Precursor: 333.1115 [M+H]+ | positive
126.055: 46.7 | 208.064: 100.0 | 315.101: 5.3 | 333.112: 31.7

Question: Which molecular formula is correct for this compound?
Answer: C16H17ClN4O2
Question: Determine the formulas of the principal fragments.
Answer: 315.101 C16H16ClN4O+, 208.064 C10H11ClN3+, 126.055 C6H8NO2+
Question: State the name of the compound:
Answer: N-[1-(4-chlorophenyl)-4-methyl-1H-pyrazol-3-yl]-2-oxopiperidine-4-carboxamide
Question: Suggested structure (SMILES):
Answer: Cc1cn(-c2ccc(Cl)cc2)nc1NC(=O)C1CCNC(=O)C1
Question: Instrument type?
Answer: Orbitrap ID-X
Question: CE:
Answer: 20% (normalized)
